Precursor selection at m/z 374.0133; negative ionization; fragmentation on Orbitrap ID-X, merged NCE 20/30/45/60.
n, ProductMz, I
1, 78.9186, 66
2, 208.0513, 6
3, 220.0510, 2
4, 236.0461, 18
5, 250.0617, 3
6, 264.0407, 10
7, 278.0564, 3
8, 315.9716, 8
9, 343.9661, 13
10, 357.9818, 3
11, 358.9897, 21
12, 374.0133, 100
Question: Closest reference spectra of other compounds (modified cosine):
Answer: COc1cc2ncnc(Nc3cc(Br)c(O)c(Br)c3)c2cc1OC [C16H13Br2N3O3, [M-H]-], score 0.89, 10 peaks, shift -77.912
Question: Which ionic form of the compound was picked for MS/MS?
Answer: [M-H]-
Question: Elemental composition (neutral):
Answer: C16H14BrN3O3
Question: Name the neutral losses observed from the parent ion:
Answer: CH3 (a methyl radical) to 358.9897
Question: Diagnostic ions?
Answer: 78.9186 = bromide
Question: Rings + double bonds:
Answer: 11
Question: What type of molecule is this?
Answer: Organoheterocyclic compounds > Diazanaphthalenes > Benzodiazines
Question: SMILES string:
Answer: COc1cc2ncnc(Nc3ccc(O)c(Br)c3)c2cc1OC
Question: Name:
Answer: WHI-P154
